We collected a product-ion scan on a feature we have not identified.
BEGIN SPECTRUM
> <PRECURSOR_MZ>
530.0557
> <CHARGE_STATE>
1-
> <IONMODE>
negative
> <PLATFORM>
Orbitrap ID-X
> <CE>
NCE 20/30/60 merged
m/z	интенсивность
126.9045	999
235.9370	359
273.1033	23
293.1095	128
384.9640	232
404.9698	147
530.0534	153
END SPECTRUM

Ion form [M-H]-; neutral M computed as 530.0557 + 1.0073 = 531.0630.
Allowing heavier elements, C21H21F3IN3O2 fits at -0.2 ppm (RDBE 11).
Fragment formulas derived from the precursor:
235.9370 C6H4FIN-, loss of C15H16F2N2O2
126.9045 I-, loss of C21H20F3N3O2; iodide
Annotation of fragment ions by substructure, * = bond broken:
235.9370 *Nc1ccc(I)cc1F
Annotated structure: Cobimetinib (C21H21F3IN3O2), O=C(c1ccc(F)c(F)c1Nc1ccc(I)cc1F)N1CC(O)(C2CCCCN2)C1
